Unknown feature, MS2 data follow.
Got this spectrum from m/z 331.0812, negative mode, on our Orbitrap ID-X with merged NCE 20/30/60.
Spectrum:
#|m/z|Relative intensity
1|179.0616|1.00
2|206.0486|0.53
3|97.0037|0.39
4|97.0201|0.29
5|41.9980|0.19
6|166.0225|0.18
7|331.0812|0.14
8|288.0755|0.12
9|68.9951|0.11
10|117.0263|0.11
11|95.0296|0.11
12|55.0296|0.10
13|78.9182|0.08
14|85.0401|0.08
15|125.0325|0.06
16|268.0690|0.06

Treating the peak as [M-H]- leaves a neutral of 331.0812 + 1.0073 = 332.0885 Da.
Against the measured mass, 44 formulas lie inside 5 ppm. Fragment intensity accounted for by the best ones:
C8H15F3N6O3S +1.9 ppm, 94%
C11H9FN10O2 -2.8 ppm, 91%
C13H12F4N4O2 -3.5 ppm, 98%
Fragments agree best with C13H12F4N4O2, which has 8 rings plus double bonds and a -3.5 ppm error.
Peak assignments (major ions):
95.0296 C6H4F-, loss of C7H7F3N4O2
68.9951 CF3-, loss of C12H11FN4O2
41.9980 CNO-, loss of C12H11F4N3O; cyanate
Product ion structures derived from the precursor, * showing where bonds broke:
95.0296 *c1ccc(F)cc1
68.9951 *C(F)(F)F
The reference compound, Cn1c(C(F)(F)F)nn(CC(=O)NCc2ccc(F)cc2)c1=O, has the formula C13H12F4N4O2.
